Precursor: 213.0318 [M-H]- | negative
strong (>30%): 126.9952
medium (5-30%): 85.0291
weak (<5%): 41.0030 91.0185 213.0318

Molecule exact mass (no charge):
214.0397
Molecular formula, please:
C10H11ClO3
Give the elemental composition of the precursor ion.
C10H10ClO3-
Connectivity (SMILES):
CC(C)(Oc1ccc(Cl)cc1)C(=O)O
What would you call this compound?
clofibric acid
Instrument:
Orbitrap ID-X, MSn scans merged into one pseudo-MS2
Collision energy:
NCE 15/20/40/60 merged
